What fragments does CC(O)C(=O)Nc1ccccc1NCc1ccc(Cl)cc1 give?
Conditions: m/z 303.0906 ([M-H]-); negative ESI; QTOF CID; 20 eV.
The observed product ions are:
mass=106.0532, height=0.07 C6H6N2-
mass=108.0449, height=0.02
mass=111.0009, height=0.02 C6H4Cl-
mass=117.0467, height=0.05 C7H5N2-
mass=119.0625, height=0.02
mass=125.0162, height=0.02 C7H6Cl-
mass=133.0408, height=0.10 C7H5N2O-
mass=231.0692, height=0.98 C13H12ClN2-
mass=241.0536, height=0.42 C14H10ClN2-
mass=303.0899, height=1.00 C16H16ClN2O2-
